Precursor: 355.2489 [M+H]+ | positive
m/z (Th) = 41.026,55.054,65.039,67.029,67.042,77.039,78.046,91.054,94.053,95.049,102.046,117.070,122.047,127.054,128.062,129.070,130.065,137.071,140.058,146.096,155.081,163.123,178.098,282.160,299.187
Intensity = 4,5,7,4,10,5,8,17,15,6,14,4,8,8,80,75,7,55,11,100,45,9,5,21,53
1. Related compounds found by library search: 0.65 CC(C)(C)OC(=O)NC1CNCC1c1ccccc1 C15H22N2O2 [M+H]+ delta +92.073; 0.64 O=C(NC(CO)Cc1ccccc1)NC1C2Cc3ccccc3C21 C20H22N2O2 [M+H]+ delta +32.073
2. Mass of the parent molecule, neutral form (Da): 354.2420
3. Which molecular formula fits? C21H30N4O
4. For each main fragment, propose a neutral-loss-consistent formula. 299.187 C17H23N4O+, 146.096 C10H12N+, 137.071 C7H9N2O+, 129.070 C10H9+, 128.062 C10H8+
5. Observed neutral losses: C4H8 (butene) to 299.187
6. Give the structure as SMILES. CC(C)c1cc(C(=O)N2CC(N)C(c3ccccc3)C2)nn1C(C)(C)C
7. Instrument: Orbitrap ID-X, MSn scans merged into one pseudo-MS2
8. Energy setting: stepped or merged NCE 20/30/40/60
